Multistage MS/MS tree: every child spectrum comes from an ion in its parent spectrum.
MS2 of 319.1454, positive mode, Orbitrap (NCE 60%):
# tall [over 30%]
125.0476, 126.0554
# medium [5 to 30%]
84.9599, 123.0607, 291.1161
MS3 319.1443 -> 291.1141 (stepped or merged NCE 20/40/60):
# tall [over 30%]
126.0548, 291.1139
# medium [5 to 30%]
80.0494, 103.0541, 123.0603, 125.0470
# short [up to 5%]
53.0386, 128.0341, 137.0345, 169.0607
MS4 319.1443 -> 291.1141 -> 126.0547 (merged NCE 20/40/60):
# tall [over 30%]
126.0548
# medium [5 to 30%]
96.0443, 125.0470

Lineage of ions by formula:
C17H20FN2O3+ -(C2H4)-> C15H16FN2O3+ -(C9H8FNO)-> C6H8NO2+
ADDUCT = [M+H]+
FORMULA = C17H19FN2O3
SMILES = CCOc1cn(C)c(C(=O)NCCc2ccc(F)cc2)cc1=O
